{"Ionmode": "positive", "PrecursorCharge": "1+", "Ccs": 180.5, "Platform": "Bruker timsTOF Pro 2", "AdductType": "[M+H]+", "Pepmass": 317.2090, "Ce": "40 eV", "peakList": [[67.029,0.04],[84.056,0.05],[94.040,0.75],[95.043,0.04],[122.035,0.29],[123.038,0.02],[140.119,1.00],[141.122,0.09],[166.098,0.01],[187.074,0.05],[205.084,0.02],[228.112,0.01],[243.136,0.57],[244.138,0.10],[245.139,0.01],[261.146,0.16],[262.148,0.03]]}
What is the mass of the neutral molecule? 316.2012
From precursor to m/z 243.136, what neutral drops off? C4H10O
Formula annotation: C16H24N6O
Double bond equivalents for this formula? 8
Which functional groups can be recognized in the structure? amide, aniline nitrogen, pyrazole
Please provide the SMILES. CC(C)(C)c1cc(NC(=O)c2nccnc2N)n(C(C)(C)C)n1
